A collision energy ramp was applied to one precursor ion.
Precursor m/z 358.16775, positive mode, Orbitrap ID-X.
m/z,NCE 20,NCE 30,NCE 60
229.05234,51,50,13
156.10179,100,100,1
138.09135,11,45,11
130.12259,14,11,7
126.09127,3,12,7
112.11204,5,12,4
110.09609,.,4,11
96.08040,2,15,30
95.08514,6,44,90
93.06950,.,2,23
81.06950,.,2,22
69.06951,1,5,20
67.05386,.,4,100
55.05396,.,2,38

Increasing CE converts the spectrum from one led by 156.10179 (C8H14NO2+) to one led by 67.05386 (C5H7+).
adduct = [M+H]+
fragments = 229.05234 C11H6FN4O+, 156.10179 C8H14NO2+, 138.09135 C8H12NO+, 130.12259 C7H16NO+, 126.09127 C7H12NO+, 112.11204 C7H14N+, 110.09609 C7H12N+, 96.08040 C6H10N+
formula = C18H20FN5O2
smiles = N#Cc1c(F)cccc1-n1ccc(NC(=O)N2CCC(CCO)CC2)n1
